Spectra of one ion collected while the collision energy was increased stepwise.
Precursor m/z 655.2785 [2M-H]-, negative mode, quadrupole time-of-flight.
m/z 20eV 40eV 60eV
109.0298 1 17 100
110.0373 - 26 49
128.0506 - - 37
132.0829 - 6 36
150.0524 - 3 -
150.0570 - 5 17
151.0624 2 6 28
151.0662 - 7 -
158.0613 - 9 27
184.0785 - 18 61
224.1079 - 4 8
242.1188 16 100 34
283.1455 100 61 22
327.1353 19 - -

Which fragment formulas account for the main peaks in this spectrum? 327.1353 C18H19N2O4-, 283.1455 C17H19N2O2-, 242.1188 C15H16NO2-, 184.0785 C12H10NO-, 158.0613 C10H8NO-, 150.0570 C8H8NO2-, 132.0829 C9H10N-, 128.0506 C9H6N-. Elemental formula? C18H20N2O4. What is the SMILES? Cc1noc(C)c1C(C)C(=O)N1CCC(C(=O)O)c2ccccc21.
